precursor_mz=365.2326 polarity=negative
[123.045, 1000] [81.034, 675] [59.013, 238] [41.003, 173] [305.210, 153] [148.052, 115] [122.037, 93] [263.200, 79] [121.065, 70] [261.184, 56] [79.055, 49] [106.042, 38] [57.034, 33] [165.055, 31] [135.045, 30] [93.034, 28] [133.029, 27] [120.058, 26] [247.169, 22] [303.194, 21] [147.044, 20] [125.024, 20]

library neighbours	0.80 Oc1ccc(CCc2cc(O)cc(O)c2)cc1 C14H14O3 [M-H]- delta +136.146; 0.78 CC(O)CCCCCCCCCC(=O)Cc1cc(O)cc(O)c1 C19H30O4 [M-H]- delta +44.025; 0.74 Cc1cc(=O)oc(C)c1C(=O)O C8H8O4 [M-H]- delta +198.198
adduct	[M-H]-
formula	C21H34O5
class	Fatty alcohols
smiles	OC(C)CCCCCCCCCC(Cc1cc(O)cc(O)c1)OC(C)=O
instrument	Orbitrap ID-X
collision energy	NCE 60
